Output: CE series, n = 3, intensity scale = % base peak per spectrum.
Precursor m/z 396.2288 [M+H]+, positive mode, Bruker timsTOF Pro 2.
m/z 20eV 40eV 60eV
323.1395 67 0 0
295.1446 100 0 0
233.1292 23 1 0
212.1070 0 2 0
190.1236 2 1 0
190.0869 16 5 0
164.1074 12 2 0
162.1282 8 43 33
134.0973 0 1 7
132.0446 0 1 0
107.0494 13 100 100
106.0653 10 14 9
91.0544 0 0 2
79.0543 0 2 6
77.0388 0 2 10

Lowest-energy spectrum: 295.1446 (C18H19N2O2+) on top. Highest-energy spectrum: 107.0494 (C7H7O+) on top.
Major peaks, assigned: 323.1395 C19H19N2O3+, 295.1446 C18H19N2O2+, 233.1292 C13H17N2O2+, 190.0869 C11H12NO2+, 164.1074 C10H14NO+, 162.1282 C11H16N+, 107.0494 C7H7O+, 106.0653 C7H8N+
What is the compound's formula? C23H29N3O3
Structure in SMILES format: CCN(CC)C(=O)C(NC(=O)N(Cc1cccc(O)c1)C1CC1)c1ccccc1
